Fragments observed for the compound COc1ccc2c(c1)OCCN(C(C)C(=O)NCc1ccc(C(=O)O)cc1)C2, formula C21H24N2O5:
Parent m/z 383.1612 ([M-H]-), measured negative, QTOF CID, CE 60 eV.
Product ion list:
Masse 135.0445, Int. 84.8
Masse 134.0383, Int. 16.4
Masse 121.0292, Int. 100.0
Masse 113.0712, Int. 72.7
Masse 108.0234, Int. 12.1
Masse 107.0513, Int. 36.5
Masse 96.0459, Int. 35.6
Masse 77.0401, Int. 24.1
Ion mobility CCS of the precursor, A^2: 190.6
